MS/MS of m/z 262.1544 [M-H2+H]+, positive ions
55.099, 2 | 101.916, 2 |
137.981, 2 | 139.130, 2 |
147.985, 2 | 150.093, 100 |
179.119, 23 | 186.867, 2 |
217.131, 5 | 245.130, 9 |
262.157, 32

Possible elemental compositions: C14H21N3O2 (-2.3 ppm), C7H18FN9O (+3.6 ppm), C12H20F3N3 (+7.0 ppm); 9 CHNOPSFCl formulas within 10 ppm
Candidate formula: C14H21N3O2
Major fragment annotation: 245.130 C14H17N2O2+; 179.119 C10H15N2O+; 150.093 C9H12NO+
Assigned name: 1-[(6-methoxy-3,5-dimethylpyridin-2-yl)methyl]pyrrolidine-3-carboxamide
Translate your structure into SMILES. Cc1cc(C)c(CN2CCC(C(N)=O)C2)nc1OC
MS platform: Bruker timsTOF Pro 2
Which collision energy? 20 eV
